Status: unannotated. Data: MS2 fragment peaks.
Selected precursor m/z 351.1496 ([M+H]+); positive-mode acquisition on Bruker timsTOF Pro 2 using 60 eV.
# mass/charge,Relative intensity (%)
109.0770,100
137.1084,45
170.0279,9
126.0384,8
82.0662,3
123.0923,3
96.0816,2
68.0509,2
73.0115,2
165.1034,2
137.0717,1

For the [M+H]+ case the neutral comes to 351.1496 - 1.0073 = 350.1423 Da.
Formula: C16H22N4O3S, +3.0 ppm, RDBE 8 (one of 70 candidates at 10 ppm).
Major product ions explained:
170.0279 C7H8NO2S+, loss of C9H15N3O
137.1084 C8H13N2+, loss of C8H10N2O3S
126.0384 C6H8NS+, loss of C10H15N3O3
109.0770 C6H9N2+, loss of C10H14N2O3S
For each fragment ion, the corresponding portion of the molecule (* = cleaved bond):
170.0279 *C(C)c1nc(C)c(C(=O)O)s1
137.1084 *Cc1c(C)nn(CC)c1C
126.0384 *c1sc(C(*)C)nc1C
Here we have 2-{1-[2-(1-ethyl-3,5-dimethyl-1H-pyrazol-4-yl)acetamido]ethyl}-4-methyl-1,3-thiazole-5-carboxylic acid, C16H22N4O3S, whose SMILES is CCn1nc(C)c(CC(=O)NC(C)c2nc(C)c(C(=O)O)s2)c1C.
